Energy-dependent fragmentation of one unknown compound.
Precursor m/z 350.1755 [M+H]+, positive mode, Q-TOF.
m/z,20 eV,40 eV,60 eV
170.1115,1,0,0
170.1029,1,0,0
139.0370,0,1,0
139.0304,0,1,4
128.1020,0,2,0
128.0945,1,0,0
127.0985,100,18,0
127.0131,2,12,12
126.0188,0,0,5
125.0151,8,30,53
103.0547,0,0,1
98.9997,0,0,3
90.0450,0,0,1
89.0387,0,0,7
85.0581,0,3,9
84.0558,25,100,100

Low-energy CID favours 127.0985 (C5H11N4+), whereas high-energy CID favours 84.0558 (C3H6N3+).
Question: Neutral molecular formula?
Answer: C17H24ClN5O
Question: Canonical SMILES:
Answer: CC(C)CC(NC(=O)N(C)Cc1ncnn1C)c1ccc(Cl)cc1
